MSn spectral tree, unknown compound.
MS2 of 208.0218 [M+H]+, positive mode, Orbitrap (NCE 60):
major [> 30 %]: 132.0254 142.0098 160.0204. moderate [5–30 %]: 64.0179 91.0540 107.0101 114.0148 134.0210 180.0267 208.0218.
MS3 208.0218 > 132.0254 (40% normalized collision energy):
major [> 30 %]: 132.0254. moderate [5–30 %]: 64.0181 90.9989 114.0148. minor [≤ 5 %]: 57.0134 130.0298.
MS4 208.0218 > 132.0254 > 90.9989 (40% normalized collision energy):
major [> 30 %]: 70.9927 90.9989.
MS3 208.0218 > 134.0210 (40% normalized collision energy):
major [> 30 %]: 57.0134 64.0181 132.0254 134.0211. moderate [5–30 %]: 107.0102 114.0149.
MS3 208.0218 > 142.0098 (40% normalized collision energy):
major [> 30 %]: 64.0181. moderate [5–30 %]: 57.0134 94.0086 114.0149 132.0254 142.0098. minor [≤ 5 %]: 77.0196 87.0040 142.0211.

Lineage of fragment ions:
C7H5F3NO3+ -(C2H2O3)-> C5H3F3N+
C7H5F3NO3+ -(CH3FO2)-> C6H2F2NO+
{"formula": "C7H4F3NO3", "smiles": "C(F)(F)(F)c1ccc(C(=O)O)c(=O)[nH]1"}
